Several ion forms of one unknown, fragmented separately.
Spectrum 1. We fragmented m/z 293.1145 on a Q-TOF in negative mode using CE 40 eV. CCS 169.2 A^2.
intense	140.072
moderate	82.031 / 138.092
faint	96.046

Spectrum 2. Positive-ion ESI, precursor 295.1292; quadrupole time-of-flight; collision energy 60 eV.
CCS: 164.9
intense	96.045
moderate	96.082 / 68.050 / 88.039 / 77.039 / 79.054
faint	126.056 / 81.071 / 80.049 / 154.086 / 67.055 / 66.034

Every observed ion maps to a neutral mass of 294.1218 from 293.1145 as [M-H]-; 294.1219 from 295.1292 as [M+H]+.
Assigned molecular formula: C14H18N2O5. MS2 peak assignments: from the [M-H]- precursor, 140.072 C7H10NO2-, 138.092 C8H12NO-, 82.031 C4H4NO-. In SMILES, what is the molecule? C(OCC(=O)N1C2CCC(C2)C1C(=O)O)c1cc(C)on1. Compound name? (1R,3S,4S)-2-{2-[(5-methyl-1,2-oxazol-3-yl)methoxy]acetyl}-2-azabicyclo[2.2.1]heptane-3-carboxylic acid.
